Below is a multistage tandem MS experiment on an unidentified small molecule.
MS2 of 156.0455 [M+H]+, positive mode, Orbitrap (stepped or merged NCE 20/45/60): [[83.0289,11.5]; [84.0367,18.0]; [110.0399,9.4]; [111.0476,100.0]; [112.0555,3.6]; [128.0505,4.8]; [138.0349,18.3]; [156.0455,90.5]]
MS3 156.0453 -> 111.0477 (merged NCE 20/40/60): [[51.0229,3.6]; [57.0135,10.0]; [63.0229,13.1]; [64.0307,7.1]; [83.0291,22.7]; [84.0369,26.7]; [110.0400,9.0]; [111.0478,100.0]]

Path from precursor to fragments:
C7H7FNO2+ -(CHO2)-> C6H6FN+
Formula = C7H6FNO2
Smiles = O=C(O)Cc1cncc(F)c1
Name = 2-(5-Fluoropyridin-3-yl)acetic acid
